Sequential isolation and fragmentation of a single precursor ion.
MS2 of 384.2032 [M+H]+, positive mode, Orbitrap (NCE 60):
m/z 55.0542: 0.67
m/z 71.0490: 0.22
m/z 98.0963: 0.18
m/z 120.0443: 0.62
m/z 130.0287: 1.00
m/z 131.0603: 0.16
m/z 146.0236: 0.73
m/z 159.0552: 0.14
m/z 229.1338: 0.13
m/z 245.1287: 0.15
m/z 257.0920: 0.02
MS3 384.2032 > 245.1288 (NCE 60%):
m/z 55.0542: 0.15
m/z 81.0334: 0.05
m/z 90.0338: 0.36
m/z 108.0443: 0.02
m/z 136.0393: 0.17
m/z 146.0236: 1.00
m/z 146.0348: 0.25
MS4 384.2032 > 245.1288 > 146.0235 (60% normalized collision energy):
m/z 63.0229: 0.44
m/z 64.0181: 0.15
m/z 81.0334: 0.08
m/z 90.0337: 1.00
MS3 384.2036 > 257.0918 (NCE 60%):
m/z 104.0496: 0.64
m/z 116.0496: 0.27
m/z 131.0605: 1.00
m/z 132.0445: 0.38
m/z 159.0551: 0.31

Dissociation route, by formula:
C20H26N5O3+ -(C6H9N3O)-> C14H17N2O2+ -(C6H13N)-> C8H4NO2+
Formula: C20H25N5O3
Smiles: O=C(Nc1ccc(C(=O)N2CCCCCC2)cc1)c1cn(C2CCOC2)nn1
Name: N-[4-(azepane-1-carbonyl)phenyl]-1-(oxolan-3-yl)-1H-1,2,3-triazole-4-carboxamide
